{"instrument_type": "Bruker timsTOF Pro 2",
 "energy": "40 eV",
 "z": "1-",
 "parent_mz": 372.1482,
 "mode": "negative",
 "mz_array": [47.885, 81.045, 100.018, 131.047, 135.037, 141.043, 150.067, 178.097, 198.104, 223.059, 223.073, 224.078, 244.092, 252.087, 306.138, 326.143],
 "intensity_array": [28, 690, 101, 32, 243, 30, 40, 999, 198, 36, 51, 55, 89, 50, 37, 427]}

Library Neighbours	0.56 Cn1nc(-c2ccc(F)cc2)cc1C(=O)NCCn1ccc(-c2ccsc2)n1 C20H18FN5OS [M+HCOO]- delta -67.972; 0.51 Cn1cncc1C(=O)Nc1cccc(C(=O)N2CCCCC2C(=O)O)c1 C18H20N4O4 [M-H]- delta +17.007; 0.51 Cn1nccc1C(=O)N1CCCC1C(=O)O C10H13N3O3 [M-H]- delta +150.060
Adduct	[M+HCOO]-
Neutral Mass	327.1495
Formula	C17H18FN5O
Smiles	c1c(C#N)ccc(N2CCC(NC(=O)c3cnn(C)c3)CC2)c1F
